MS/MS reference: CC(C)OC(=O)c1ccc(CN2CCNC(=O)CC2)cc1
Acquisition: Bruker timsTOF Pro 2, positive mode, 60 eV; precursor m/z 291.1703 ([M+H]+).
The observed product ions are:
weak, below 5%: 79.0549 [C6H7+]
medium, 5-30%: 77.0393 [C6H5+] 135.0445 [C8H7O2+]
strong, above 30% of base peak: 107.0498 [C7H7O+]
CCS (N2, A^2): 181.6
